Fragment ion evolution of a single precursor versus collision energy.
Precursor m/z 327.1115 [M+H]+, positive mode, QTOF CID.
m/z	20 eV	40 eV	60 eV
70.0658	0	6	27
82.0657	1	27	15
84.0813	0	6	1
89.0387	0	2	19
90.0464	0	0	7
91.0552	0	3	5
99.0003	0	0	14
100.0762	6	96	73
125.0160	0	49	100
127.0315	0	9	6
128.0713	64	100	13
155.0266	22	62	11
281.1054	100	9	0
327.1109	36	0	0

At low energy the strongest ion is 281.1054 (C14H18ClN2O2+), but at high energy 125.0160 (C7H6Cl+) outgrows it.
1. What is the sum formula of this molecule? C15H19ClN2O4
2. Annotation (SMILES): COc1ccc(Cl)cc1CNC(=O)CN1CCCC1C(=O)O
